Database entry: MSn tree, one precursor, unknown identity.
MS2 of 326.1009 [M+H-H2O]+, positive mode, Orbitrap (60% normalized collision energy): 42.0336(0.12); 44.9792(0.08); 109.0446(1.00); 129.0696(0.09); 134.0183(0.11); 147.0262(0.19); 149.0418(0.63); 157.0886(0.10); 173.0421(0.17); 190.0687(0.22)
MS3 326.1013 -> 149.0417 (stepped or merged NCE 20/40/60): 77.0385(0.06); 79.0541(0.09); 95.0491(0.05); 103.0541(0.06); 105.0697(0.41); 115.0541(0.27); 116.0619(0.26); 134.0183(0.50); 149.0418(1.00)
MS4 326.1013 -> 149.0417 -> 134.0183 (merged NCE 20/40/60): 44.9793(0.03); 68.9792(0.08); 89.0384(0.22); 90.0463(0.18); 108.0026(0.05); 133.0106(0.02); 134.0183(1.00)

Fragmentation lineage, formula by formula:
C19H17FNOS+ -(C10H8FNO)-> C9H9S+ -(CH3)-> C8H6S+
FORMULA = C19H18FNO2S
SMILES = c1cccc2cc(C(C)(O)CNC(=O)Cc3ccc(F)cc3)sc12
NAME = N-[2-(1-benzothiophen-2-yl)-2-hydroxypropyl]-2-(4-fluorophenyl)acetamide
